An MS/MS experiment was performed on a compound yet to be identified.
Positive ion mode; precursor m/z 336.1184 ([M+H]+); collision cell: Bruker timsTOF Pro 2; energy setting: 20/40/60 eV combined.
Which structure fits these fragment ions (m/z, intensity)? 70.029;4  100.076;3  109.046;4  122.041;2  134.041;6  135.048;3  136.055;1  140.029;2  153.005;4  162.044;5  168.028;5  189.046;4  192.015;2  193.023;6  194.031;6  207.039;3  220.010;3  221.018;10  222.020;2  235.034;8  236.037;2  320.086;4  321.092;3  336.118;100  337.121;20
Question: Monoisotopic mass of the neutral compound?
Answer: 335.1104
Question: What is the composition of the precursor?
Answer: C16H19FN3O2S+
Question: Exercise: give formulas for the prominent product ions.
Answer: 320.086 C15H15FN3O2S+; 235.034 C11H8FN2OS+; 221.018 C10H6FN2OS+; 194.031 C9H7FN2S+; 193.023 C9H6FN2S+
Question: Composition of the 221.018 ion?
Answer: C10H6FN2OS+
Question: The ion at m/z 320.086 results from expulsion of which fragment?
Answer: CH4
Question: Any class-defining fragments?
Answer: 109.046 = fluorobenzyl; 100.076 = methylene-morpholinium
Question: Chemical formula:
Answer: C16H18FN3O2S
Question: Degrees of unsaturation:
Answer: 9
Question: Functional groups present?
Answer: amide, thioether, benzene ring, morpholine, imidazole, aryl fluoride
Question: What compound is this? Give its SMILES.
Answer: CC1CN(C(=O)c2cnc(SC)n2-c2ccc(F)cc2)CCO1
